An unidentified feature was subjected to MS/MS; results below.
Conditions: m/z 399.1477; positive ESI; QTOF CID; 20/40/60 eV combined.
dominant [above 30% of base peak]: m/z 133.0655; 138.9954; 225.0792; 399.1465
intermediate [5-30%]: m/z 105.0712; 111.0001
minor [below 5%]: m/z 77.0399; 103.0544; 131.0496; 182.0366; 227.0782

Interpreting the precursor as [M+H]+ gives M = 399.1477 - 1.0073, i.e. 398.1404 Da.
149 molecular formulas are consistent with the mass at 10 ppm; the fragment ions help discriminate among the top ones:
C14H23N8O2PS +0.5 ppm, 100%
C22H23ClN2O3 +1.8 ppm, 99%
C20H22N4O3S -2.1 ppm, 100%
Both C22H23ClN2O3 and C20H22N4O3S annotate the same product ions, yet the formula is C22H23ClN2O3 (+1.8 ppm, RDBE 12).
Candidate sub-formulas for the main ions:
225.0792 C11H14ClN2O+, loss of C11H10O2
138.9954 C7H4ClO+, loss of C15H20N2O2
133.0655 C9H9O+, loss of C13H15ClN2O2
111.0001 C6H4Cl+, loss of C16H20N2O3
105.0712 C8H9+, loss of C14H15ClN2O3
Bond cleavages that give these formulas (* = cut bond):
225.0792 *N1CCN(C(=O)c2ccc(Cl)cc2)CC1
138.9954 *C(=O)c1ccc(Cl)cc1
133.0655 *C1CCOc2ccccc21
111.0001 *c1ccc(Cl)cc1
Verdict: O=C(CC1CCOc2ccccc21)N1CCN(C(=O)c2ccc(Cl)cc2)CC1 (formula C22H23ClN2O3).
